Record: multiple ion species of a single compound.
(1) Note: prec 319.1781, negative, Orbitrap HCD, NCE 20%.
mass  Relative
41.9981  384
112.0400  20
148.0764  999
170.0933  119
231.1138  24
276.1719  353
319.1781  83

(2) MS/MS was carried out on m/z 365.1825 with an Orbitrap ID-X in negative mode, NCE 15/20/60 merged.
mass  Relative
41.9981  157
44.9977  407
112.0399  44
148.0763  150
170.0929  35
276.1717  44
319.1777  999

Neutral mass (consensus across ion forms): 320.1854 from 319.1781 as [M-H]-; 320.1843 from 365.1825 as [M+HCOO]-
So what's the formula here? C16H24N4O3. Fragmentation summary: from the [M+HCOO]- precursor, 319.1777 C16H23N4O3-; 276.1717 C15H22N3O2-; 148.0763 C9H10NO-; 112.0399 C5H6NO2-; 41.9981 CNO-. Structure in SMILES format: CC(NC(=O)CNC(C)(C(N)=O)c1ccccc1)C(=O)N(C)C.
